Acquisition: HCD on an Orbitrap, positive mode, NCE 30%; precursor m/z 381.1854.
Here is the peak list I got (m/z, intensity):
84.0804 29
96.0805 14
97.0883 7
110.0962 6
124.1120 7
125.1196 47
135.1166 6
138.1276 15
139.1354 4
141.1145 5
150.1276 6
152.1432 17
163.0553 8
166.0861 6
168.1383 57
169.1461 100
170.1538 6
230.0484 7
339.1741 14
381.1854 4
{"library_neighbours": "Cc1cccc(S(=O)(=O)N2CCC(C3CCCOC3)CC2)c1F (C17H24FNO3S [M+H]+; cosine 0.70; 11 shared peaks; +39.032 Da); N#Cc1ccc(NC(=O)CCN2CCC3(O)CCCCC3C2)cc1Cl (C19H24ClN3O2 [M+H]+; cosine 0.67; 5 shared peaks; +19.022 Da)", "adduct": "[M+H]+", "formula": "C19H28N2O4S", "smiles": "CC(=O)Nc1cc(S(=O)(=O)N2CCCC(CC3CCOC3)C2)ccc1C"}
